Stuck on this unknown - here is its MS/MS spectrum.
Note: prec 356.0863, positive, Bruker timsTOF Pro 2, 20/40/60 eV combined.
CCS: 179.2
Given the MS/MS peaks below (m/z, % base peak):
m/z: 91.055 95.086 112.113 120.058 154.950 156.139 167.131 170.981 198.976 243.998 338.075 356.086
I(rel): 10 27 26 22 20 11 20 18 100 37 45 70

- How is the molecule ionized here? [M+H]+
- Give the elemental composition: C16H22BrNO3
- Which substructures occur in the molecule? amide; alcohol; benzene ring; aryl bromide
- Structural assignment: C1CCC(CO)C(NC(=O)C(C)Oc2ccc(Br)cc2)C1
- Title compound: 2-(4-bromophenoxy)-N-[2-(hydroxymethyl)cyclohexyl]propanamide
